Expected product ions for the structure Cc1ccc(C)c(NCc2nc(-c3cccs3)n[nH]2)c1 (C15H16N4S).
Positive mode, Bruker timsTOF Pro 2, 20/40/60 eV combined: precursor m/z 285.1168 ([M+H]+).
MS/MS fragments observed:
Peak m/z|norm. int.
110.006|100
285.117|92
121.089|79
164.029|60
106.065|53
122.096|37
120.081|34
152.028|27
134.097|21
105.070|8
77.039|6
109.011|5
125.017|5
79.054|5
103.054|4
166.024|3
91.054|2
Ion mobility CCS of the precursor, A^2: 170.7
